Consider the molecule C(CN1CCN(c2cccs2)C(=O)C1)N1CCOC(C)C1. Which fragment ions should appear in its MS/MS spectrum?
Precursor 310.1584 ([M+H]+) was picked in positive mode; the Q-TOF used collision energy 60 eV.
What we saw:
- high [over 30%]: 128.1074 [C7H14NO+] 110.0064 [C5H4NS+] 70.0657 [C4H8N+]
- mid [5 to 30%]: 97.0110 [C5H5S+] 84.0813 [C5H10N+] 126.0375 [C6H8NS+] 98.0967 [C6H12N+] 82.0656 [C5H8N+]
Collision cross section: 166.3
